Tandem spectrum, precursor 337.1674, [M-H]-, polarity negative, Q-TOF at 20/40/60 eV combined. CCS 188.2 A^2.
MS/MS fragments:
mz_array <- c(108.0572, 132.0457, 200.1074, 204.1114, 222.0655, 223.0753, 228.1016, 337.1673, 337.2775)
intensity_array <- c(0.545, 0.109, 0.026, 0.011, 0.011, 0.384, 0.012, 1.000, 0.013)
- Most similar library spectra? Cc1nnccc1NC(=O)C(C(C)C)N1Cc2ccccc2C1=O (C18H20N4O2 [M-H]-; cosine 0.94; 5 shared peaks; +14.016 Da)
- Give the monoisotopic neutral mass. 338.1743
- Suggest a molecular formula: C19H22N4O2
- Groups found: amide; lactam; benzene ring
- What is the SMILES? Cc1nnccc1NC(=O)C(CC(C)C)N1Cc2ccccc2C1=O
